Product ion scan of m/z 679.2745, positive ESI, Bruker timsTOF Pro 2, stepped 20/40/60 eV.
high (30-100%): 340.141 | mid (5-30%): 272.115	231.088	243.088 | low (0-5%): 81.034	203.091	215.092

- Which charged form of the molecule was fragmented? [2M+H]+
- Anyone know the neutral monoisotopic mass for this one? 339.1331
- What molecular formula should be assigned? C17H17N5O3
- Main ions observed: 340.141 C17H18N5O3+, 272.115 C13H14N5O2+, 243.088 C12H11N4O2+, 231.088 C11H11N4O2+, 81.034 C5H5O+
- Identify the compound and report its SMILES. Cc1n[nH]c2ncc(NC(=O)C3CC(=O)N(Cc4ccco4)C3)cc12
